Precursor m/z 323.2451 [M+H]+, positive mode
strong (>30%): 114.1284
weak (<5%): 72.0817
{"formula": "C17H30N4O2", "precursor_ion": "C17H31N4O2+", "smiles": "CC(C)C(NC(=O)C(CC(C)(C)C)NC)c1nc(C2CC2)no1", "instrument": "Bruker timsTOF Pro 2", "collision_energy": "40 eV", "ccs": "187.6"}
